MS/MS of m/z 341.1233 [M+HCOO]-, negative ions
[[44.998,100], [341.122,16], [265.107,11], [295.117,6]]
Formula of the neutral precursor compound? C15H20O6. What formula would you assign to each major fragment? 295.117 C15H19O6-; 265.107 C14H17O5-. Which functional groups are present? ketone, alcohol, epoxide. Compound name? Deoxynivalenol. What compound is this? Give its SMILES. CC1=CC2OC3C(O)CC(C)(C34CO4)C2(CO)C(O)C1=O. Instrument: Orbitrap ID-X. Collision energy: NCE 15.
